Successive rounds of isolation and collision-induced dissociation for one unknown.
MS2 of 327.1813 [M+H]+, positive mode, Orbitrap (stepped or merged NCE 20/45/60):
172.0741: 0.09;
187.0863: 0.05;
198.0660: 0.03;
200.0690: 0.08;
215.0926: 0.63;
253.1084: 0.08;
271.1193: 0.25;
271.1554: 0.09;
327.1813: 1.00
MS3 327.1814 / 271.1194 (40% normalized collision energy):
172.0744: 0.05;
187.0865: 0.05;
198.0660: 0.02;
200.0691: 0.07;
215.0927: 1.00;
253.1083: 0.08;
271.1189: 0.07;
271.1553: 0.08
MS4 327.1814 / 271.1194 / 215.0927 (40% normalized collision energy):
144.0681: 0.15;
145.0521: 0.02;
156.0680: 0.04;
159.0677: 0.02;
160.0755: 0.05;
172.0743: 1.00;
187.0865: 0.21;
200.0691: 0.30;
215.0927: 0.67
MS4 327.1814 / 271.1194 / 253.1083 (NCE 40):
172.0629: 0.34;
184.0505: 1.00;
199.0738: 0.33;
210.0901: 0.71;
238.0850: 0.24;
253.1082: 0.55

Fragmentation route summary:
C18H23N4O2+, minus C4H8 gives C14H15N4O2+, minus C3H4O gives C11H11N4O+
C18H23N4O2+, minus C4H8 gives C14H15N4O2+, minus H2O gives C14H13N4O+
Identify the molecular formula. C18H22N4O2. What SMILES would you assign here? CCC(=O)Nc1nn(CC(C)C)c2nc3ccc(OC)cc3cc12.
